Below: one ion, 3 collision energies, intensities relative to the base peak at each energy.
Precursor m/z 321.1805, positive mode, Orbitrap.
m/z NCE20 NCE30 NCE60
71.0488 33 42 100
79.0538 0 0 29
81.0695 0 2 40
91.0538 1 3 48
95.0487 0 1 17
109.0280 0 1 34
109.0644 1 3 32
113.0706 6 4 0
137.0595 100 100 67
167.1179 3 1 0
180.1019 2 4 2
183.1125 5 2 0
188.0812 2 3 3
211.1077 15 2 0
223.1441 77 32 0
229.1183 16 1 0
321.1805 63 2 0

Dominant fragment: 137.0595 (C8H9O2+) at low energy, 71.0488 (C4H7O+) at high energy.
{"adduct": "[M+H]+", "fragments": "223.1441 C12H19N2O2+, 211.1077 C10H15N2O3+, 137.0595 C8H9O2+, 109.0644 C7H9O+, 109.0280 C6H5O2+, 95.0487 C6H7O+, 91.0538 C7H7+, 81.0695 C6H9+", "formula": "C17H24N2O4", "smiles": "CC(C)c1ccoc1C(=O)N1CCN(C(=O)C2CCCO2)CC1"}
